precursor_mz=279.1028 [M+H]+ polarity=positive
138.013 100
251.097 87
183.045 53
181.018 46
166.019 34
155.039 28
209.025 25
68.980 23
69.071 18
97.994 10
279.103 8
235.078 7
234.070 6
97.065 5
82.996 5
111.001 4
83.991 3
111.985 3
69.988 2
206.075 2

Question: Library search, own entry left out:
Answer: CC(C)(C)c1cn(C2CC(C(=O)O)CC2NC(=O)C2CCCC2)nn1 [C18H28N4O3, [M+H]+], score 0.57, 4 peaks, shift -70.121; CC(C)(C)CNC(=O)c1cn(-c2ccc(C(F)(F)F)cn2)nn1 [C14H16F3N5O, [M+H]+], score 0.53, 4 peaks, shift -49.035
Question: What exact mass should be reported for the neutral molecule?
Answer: 278.0950
Question: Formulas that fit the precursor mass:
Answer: C11H14N6OS (+2.0 ppm), C10H15F5O3 (+5.0 ppm), C9H17F3O6 (-7.9 ppm), C13H14F4O2 (+9.1 ppm), C11H11FN6O2 (+10.0 ppm); 32 CHNOPSFCl formulas within 10 ppm
Question: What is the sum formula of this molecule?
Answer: C11H14N6OS
Question: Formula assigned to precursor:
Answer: C11H15N6OS+
Question: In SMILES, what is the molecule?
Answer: CC(C(=O)NCc1nc(-c2nn[nH]n2)cs1)C1CC1
Question: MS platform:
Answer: Bruker timsTOF Pro 2
Question: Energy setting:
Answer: 20/40/60 eV combined
Question: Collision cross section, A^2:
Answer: 165.0
